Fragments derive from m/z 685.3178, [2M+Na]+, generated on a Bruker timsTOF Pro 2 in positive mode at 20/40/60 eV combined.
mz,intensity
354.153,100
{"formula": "C16H21N5O3", "fragments": "354.153 C16H21N5NaO3+", "rdbe": "9"}
